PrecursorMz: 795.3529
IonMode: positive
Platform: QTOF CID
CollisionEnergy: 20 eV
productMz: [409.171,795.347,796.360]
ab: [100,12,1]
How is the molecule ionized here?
[2M+Na]+
Best-fit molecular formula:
C17H22N8O3
Composition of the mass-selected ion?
C34H44N16NaO6+
Can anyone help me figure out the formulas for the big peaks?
409.171 C17H22N8NaO3+
Unsaturation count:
11
